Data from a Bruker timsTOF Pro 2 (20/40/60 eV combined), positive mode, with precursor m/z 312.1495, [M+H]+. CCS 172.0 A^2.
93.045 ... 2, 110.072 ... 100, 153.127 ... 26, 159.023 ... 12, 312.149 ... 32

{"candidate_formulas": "C13H21N5O2S (+2.0 ppm), C13H18FN5O3 (+9.2 ppm), C11H20F3N5S (+9.9 ppm); 30 CHNOPSFCl formulas within 10 ppm", "formula": "C13H21N5O2S", "fragments": "110.072 C5H8N3+", "smiles": "CCn1cc(S(=O)(=O)Nc2n[nH]c(C)c2CC(C)C)cn1"}
